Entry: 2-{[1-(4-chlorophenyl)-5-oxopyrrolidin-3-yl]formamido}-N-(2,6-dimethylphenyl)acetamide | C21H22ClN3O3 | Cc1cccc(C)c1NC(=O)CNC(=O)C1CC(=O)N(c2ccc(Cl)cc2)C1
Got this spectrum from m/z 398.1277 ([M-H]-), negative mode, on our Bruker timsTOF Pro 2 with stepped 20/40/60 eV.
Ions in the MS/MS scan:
# mass	I(rel)	ion
84.0089	57	C3H2NO2-
98.0247	227	C4H4NO2-
112.0405	67	C5H6NO2-
124.0410	138	C6H6NO2-
126.0116	40	C6H5ClN-
146.0615	26	C9H8NO-
259.1096	999	C14H15N2O3-
271.1094	391	C15H15N2O3-
